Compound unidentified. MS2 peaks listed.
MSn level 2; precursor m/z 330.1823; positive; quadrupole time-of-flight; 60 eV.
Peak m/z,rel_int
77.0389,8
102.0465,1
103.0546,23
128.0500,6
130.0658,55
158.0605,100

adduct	[M+H]+
formula	C18H23N3O3
smiles	CC(CC(=O)O)N1CCN(C(=O)c2cn(C)c3ccccc23)CC1
name	3-[4-(1-methyl-1H-indole-3-carbonyl)piperazin-1-yl]butanoic acid
